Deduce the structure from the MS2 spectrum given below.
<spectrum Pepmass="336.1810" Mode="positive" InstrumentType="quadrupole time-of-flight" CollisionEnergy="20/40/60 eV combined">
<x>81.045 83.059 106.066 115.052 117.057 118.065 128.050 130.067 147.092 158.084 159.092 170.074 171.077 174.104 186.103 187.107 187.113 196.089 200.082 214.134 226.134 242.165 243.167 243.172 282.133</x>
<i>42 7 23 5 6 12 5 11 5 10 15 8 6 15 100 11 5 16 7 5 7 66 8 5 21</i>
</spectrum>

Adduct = [M+H]+
Formula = C19H21N5O
Smiles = Cc1cc(CN2CCN(c3ccnc(-c4ccccc4)n3)CC2)no1
